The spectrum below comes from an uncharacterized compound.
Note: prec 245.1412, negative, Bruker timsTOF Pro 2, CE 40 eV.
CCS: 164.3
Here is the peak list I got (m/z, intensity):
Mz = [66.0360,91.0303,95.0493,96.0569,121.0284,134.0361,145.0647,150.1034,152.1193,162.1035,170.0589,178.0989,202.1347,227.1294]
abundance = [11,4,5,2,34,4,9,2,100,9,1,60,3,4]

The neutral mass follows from [M-H]- as 245.1412 + 1.0073 = 246.1485 Da.
Exam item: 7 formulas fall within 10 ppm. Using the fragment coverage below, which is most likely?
C13H18N4O +1.7 ppm, 95%
C10H19FN4O2 -3.0 ppm, 48%
C11H23N2O2P -5.0 ppm, 29%
C8H18F4N4 +7.0 ppm, 4%
Highest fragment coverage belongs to C13H18N4O, which deviates by +1.7 ppm and has RDBE 7.
Main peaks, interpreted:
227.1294 C13H15N4-, loss of water (H2O)
178.0989 C9H12N3O-, loss of C4H5N
162.1035 C9H12N3-, loss of C4H5NO
152.1193 C8H14N3-, loss of C5H3NO
134.0361 C6H4N3O-, loss of C7H13N
121.0284 C5H3N3O-, loss of C8H14N
91.0303 C5H3N2-, loss of C8H14N2O
66.0360 C4H4N-, loss of C9H13N3O
Substructures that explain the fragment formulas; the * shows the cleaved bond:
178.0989 *C(=O)Nc1cc(CCC(C)C)n[nH]1
152.1193 *Nc1cc(CCC(C)C)n[nH]1
134.0361 *CCc1cc(NC(*)=O)[nH]n1
121.0284 *Cc1cc(NC(*)=O)[nH]n1
Taken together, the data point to N-[3-(3-methylbutyl)-1H-pyrazol-5-yl]-1H-pyrrole-2-carboxamide (C13H18N4O; CC(C)CCc1cc(NC(=O)c2ccc[nH]2)[nH]n1).
Closely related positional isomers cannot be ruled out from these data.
